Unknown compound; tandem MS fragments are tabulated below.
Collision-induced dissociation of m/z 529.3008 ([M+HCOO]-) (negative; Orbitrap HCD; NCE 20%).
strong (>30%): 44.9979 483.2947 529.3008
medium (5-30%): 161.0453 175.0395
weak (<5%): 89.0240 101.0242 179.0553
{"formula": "C26H44O8", "smiles": "OCC=C(C)CCC1C(=C)C(OC2OC(CO)C(O)C(O)C2O)CC2C(C)(C)C(O)CCC12C"}
